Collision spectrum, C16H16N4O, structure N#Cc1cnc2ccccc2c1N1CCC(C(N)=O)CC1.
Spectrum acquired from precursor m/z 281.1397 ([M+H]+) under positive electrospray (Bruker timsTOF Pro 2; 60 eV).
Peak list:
Abundant (above 30% of base peak): m/z 116.0503 154.0527 170.0722 181.0641 182.0710
Less abundant (5-30%): m/z 101.0392 115.0431 127.0430 128.0496 129.0452 129.0590 142.0527 143.0612 153.0458 155.0604 168.0693 169.0778 180.0557 219.0892 220.0872
Ion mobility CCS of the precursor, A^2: 164.8
